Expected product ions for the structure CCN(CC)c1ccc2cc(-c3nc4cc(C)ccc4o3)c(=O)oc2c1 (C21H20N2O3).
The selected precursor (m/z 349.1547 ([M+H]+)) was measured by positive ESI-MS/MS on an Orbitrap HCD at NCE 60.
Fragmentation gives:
221.0837(3),249.1023(2) C16H13N2O+,261.1025(5) C17H13N2O+,277.0978(4) C17H13N2O2+,291.0893(6),293.1646(2),305.0925(100) C18H13N2O3+,319.1080(10) C19H15N2O3+,349.1549(11) C21H21N2O3+
